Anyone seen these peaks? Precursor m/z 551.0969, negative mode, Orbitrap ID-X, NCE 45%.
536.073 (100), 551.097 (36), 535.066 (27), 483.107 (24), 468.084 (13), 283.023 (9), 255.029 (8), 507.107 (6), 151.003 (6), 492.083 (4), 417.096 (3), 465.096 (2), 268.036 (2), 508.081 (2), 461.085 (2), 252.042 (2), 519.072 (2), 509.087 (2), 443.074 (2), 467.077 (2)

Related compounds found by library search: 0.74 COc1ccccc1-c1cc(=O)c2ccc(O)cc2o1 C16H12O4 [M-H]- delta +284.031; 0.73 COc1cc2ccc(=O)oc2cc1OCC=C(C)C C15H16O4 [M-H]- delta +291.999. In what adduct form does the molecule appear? [M-H]-. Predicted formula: C31H20O10. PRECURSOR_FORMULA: C31H19O10-. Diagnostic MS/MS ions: 151.003 = flavonoid A-ring RDA ion (1,3A-). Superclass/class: Biflavonoids and polyflavonoids. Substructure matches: phenol; methoxy; benzene ring. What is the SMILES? COc1ccc(-c2cc(=O)c3c(O)cc(O)cc3o2)cc1Oc1ccc(-c2cc(=O)c3c(O)cc(O)cc3o2)cc1. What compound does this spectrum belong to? 4'-O-Methylochnaflavone.
